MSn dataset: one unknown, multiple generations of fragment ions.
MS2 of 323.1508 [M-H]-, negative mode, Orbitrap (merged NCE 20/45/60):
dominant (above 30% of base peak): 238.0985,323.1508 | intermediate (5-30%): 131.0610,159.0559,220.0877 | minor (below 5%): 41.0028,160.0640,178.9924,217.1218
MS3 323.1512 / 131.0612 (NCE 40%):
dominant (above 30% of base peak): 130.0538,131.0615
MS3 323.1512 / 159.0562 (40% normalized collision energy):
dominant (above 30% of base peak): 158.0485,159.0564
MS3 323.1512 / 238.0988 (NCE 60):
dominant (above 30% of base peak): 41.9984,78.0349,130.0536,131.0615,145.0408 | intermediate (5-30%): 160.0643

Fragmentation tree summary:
C18H19N4O2-, minus C10H12N2O2 gives C8H7N2-
C18H19N4O2-, minus C9H12N2O gives C9H7N2O-
C18H19N4O2-, minus C4H7NO gives C14H12N3O-
- Which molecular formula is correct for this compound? C18H20N4O2
- 2D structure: C(=O)(c1cccnc1)N1CCc2cc(NC(=O)CC(C)N)ccc21
